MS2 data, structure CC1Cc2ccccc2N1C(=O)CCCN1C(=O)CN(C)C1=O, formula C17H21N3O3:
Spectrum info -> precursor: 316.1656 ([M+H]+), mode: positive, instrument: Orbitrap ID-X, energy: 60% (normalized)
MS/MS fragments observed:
99.055	999
155.081	781
127.050	524
44.049	429
134.096	415
82.065	405
70.065	374
126.055	336
